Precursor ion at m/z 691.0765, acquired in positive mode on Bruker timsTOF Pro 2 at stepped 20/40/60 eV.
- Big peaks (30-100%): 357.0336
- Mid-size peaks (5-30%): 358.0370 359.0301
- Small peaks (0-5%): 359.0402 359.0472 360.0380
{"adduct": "[2M+Na]+", "neutral_mass": "334.0446", "formula": "C15H14N2O3S2", "rdbe": "10"}
